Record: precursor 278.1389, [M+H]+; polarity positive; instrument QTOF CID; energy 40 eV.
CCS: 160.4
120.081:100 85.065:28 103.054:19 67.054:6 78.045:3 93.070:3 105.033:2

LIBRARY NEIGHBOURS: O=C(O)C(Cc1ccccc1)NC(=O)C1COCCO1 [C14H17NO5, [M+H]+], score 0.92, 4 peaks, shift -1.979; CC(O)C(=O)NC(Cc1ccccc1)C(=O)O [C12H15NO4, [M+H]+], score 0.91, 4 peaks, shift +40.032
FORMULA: C15H19NO4
SMILES: C(=O)(NC(Cc1ccccc1)C(=O)O)C1CCOCC1
